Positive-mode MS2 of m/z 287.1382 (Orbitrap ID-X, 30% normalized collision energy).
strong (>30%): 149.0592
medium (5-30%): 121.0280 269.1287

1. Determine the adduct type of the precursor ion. [M+H]+
2. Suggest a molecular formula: C16H18N2O3
3. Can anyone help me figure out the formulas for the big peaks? 269.1287 C16H17N2O2+; 149.0592 C9H9O2+; 121.0280 C7H5O2+
4. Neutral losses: H2O (water) to 269.1287
5. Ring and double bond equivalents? 9
6. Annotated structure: c1cc(C(=O)Nc2c(C)ccn(C)c2=O)ccc1OCC
